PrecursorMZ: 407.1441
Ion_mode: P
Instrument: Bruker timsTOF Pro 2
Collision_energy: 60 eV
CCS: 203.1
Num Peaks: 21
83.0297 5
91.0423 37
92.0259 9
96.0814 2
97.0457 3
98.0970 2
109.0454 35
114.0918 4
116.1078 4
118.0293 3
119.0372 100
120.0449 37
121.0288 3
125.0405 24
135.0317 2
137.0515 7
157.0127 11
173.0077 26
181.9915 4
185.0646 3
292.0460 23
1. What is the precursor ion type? [M+H]+
2. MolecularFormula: C20H23FN2O4S
3. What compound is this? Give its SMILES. C1(CO)CCN(C(=O)c2ccc(NS(=O)(=O)c3ccc(C)cc3F)cc2)CC1
